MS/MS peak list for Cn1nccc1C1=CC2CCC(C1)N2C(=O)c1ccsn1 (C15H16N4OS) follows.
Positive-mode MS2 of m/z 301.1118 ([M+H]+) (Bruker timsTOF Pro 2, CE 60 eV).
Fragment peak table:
111.9856 / 100 "C4H2NOS+"
83.9902 / 72 "C3H2NS+"
160.0876 / 38 "C9H10N3+"
91.0545 / 28 "C7H7+"
117.0578 / 22 "C8H7N+"
95.0606 / 20
130.0658 / 17 "C9H8N+"
157.0761 / 13 "C10H9N2+"
131.0609 / 11 "C8H7N2+"
131.0729 / 11 "C9H9N+"
145.0766 / 11 "C9H9N2+"
115.0549 / 10
CCS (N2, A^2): 171.2
